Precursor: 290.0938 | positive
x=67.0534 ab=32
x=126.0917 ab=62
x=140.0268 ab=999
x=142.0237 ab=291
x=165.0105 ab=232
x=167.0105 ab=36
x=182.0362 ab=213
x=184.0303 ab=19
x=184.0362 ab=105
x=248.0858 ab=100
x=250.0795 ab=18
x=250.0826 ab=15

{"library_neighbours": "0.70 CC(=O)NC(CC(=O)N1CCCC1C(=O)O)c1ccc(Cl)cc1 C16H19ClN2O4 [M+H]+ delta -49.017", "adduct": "[M+H-CH3OH]+", "formula": "C17H20ClNO3", "smiles": "COC(=O)CC(NC(=O)CC1C=CCC1)c1ccccc1Cl", "instrument": "Bruker timsTOF Pro 2", "collision_energy": "20 eV", "ccs": "160.2"}
